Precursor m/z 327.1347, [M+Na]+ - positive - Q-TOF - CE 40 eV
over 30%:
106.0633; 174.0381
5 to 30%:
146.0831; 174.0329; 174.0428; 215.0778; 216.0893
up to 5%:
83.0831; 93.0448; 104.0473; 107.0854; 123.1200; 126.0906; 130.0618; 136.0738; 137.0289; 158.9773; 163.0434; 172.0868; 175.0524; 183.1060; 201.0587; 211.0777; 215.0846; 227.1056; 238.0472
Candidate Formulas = C13H24N2O4S (-0.7 ppm), C8H19F3N6O3 (-5.2 ppm), C16H23F3S (-5.8 ppm), C13H24F4OS (-9.6 ppm); 30 CHNOPSFCl formulas within 10 ppm
Formula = C13H24N2O4S
Fragments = 215.0846 C9H15N2O2S+, 136.0738 C6H11NNaO+, 106.0633 C5H9NNa+
Smiles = CN(C1CCCCC1)S(=O)(=O)N(CC(=O)O)CC1CC1
Name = 2-{[cyclohexyl(methyl)sulfamoyl](cyclopropylmethyl)amino}acetic acid
